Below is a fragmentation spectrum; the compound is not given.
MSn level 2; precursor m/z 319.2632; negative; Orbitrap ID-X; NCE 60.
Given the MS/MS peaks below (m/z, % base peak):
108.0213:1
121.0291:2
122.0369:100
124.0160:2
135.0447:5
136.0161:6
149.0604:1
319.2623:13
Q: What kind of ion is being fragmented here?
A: [M-H]-
Q: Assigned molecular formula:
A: C21H36O2
Q: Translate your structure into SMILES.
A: CCCCCCCCCCCCCCCc1cccc(O)c1O
Q: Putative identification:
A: 3-Pentadecylcatechol
Q: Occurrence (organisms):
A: Gluta usitata
